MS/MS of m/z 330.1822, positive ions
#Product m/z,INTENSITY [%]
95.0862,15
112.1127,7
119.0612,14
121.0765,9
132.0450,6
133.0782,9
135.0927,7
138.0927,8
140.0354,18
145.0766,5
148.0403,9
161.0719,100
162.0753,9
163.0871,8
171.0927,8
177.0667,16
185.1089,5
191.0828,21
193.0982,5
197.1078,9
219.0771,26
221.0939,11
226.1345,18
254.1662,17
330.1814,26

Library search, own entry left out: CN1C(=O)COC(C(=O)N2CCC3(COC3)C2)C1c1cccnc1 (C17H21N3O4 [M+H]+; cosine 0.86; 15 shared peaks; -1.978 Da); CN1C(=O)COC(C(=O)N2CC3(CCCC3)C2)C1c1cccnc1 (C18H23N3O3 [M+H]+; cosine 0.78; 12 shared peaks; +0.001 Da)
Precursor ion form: [M+H]+
Which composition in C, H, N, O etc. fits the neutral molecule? C18H23N3O3
Annotate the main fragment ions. 254.1662 C16H20N3+; 226.1345 C14H16N3+; 219.0771 C11H11N2O3+; 191.0828 C10H11N2O2+; 177.0667 C9H9N2O2+; 161.0719 C9H9N2O+; 140.0354 C6H6NO3+; 95.0862 C7H11+
Assigned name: rac-(5R,6S)-6-{5-azaspiro[3.4]octane-5-carbonyl}-4-methyl-5-(pyridin-3-yl)morpholin-3-one
Candidate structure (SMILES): N1(C)C(=O)COC(C(=O)N2CCCC23CCC3)C1c1cccnc1
Instrument: Bruker timsTOF Pro 2
Energy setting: 40 eV
Collision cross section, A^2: 185.1
